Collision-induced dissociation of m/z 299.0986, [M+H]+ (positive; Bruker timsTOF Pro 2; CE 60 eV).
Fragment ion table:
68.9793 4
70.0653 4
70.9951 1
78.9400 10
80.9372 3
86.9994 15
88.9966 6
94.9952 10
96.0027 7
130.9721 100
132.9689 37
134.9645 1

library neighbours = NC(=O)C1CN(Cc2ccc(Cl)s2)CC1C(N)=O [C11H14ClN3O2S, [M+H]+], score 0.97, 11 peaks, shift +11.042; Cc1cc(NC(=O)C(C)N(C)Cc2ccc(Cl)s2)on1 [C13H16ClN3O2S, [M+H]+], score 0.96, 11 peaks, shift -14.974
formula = C14H19ClN2OS
precursor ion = C14H20ClN2OS+
fragments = 130.9721 C5H4ClS+; 96.0027 C5H4S+; 94.9952 C5H3S+; 70.0653 C4H8N+
groups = amide; primary amine; thiophene; aryl chloride
smiles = C=CCN(Cc1ccc(Cl)s1)C(=O)CC1(N)CCC1
